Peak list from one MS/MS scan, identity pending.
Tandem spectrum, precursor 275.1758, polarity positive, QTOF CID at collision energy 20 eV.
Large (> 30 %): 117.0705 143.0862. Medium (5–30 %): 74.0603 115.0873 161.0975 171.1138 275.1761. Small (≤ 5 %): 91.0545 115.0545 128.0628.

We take [M+H]+, so the intact neutral weighs 275.1758 - 1.0073 = 274.1685 Da.
Accurate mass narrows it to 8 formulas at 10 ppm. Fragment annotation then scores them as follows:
C16H22N2O2 +1.4 ppm, 100%
C13H23FN2O3 -2.7 ppm, 20%
C9H19FN8O +7.1 ppm, 45%
Under C16H22N2O2, m/z 171.1138 reads as C8H15N2O2+; under C9H19FN8O it has no valid formula.
Formula C16H22N2O2 matches the most product ion signal (+1.4 ppm, 7 rings plus double bonds).
Proposed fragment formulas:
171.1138 C8H15N2O2+, loss of C8H8
143.0862 C11H11+, loss of C5H12N2O2
117.0705 C9H9+, loss of C7H14N2O2
115.0873 C5H11N2O+, loss of C11H12O
74.0603 C3H8NO+, loss of C13H15NO
Proposed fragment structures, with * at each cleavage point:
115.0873 *NC(=O)NC(C)C=C
74.0603 *C(=O)NC(*)C
All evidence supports C16H22N2O2 with the connectivity C=CC(C)NC(=O)NC1CCOC(c2ccccc2)C1.
